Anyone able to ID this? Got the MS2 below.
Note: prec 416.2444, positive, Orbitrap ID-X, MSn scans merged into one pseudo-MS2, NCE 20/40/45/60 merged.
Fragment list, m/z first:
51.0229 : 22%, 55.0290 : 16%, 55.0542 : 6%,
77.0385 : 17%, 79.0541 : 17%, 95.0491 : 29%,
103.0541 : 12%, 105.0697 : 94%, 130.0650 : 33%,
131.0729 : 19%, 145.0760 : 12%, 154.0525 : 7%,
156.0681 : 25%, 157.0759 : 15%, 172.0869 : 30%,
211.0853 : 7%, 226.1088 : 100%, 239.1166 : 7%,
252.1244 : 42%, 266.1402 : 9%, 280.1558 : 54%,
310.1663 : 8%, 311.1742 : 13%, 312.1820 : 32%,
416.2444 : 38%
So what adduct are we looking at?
[M+H]+
Molecule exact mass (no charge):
415.2372
What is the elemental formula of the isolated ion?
C25H30N5O+
Product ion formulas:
312.1820 C17H22N5O+, 280.1558 C16H18N5+, 252.1244 C14H14N5+, 226.1088 C12H12N5+, 172.0869 C10H10N3+, 130.0650 C9H8N+, 105.0697 C8H9+, 95.0491 C6H7O+
Assign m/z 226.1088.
C12H12N5+
What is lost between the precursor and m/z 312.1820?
C8H8
Signature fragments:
77.0385 = phenyl
Best-fit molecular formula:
C25H29N5O
Number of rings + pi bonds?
14
What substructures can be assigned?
methoxy; benzene ring; indole; pyrrolidine
Top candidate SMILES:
COCC1CCN(c2nnc(-c3cn(C)c4ccccc34)n2CCc2ccccc2)C1
